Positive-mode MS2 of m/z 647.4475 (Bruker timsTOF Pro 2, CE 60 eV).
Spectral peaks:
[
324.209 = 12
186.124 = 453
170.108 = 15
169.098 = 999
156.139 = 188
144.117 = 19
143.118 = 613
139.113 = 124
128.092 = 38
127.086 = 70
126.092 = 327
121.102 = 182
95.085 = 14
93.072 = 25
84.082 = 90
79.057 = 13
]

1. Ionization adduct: [2M+H]+
2. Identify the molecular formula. C17H29N3O3
3. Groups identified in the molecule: amide; alcohol; urea; piperidine
4. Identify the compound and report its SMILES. CC(=O)N1CCC(NC(=O)NC2(CO)CC3CCC2CC3)CC1
5. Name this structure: 3-(1-acetylpiperidin-4-yl)-1-[2-(hydroxymethyl)bicyclo[2.2.2]octan-2-yl]urea
